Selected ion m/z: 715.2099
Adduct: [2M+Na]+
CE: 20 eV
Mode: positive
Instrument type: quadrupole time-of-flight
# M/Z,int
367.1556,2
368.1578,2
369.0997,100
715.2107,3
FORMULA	C16H18N4O3S
